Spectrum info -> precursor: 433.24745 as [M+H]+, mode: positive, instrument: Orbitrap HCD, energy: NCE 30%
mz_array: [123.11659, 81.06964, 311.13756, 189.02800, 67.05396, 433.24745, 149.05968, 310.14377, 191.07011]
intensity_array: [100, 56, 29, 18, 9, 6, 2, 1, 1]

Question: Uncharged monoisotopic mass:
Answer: 432.2400
Question: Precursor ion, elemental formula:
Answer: C22H33F4N2O2+
Question: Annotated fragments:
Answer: 311.13756 C13H19F4N2O2+; 189.02800 C4H5F4N2O2+; 123.11659 C9H15+; 81.06964 C6H9+; 67.05396 C5H7+
Question: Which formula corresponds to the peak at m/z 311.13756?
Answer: C13H19F4N2O2+
Question: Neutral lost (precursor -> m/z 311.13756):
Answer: C9H14
Question: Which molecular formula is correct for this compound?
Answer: C22H32F4N2O2
Question: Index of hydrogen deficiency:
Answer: 6
Question: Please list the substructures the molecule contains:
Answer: amide
Question: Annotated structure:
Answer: CC(NC(=O)C(F)(F)C(F)(F)C(=O)NC(C)C1CC2CCC1C2)C1CC2CCC1C2
